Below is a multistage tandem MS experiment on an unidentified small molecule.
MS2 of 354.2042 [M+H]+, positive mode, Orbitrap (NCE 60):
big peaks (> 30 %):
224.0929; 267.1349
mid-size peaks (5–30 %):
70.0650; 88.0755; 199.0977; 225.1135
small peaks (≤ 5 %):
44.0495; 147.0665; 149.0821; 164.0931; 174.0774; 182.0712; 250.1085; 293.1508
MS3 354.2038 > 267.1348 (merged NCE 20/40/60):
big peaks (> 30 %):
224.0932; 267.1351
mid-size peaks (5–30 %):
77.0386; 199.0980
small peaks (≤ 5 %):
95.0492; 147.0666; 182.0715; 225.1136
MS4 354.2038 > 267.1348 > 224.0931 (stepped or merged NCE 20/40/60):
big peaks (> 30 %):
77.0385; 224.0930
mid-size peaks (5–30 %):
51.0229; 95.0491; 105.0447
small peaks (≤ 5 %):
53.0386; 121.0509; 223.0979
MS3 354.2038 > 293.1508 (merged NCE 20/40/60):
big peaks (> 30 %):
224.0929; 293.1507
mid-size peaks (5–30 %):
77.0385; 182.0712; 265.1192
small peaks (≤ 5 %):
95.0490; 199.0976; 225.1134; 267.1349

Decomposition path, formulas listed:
C18H24N7O+ -(C4H9NO)-> C14H15N6+ -(C2H5N)-> C12H10N5+
C18H24N7O+ -(C2H7NO)-> C16H17N6+
- Give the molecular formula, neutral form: C18H23N7O
- Putative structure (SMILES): Cn1ncc2c(Nc3ccccc3)nc(N3CCN(CCO)CC3)nc21
